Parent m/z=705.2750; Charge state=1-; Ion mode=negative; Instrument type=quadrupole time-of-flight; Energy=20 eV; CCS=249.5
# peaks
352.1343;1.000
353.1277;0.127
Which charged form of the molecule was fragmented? [2M-H]-
What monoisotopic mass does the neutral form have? 353.1409
Empirical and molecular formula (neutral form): C16H23N3O4S
Compound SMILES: Cn1nc2c(c1S(=O)(=O)N1CC(C(=O)O)C(C3CC3)C1)CCCC2
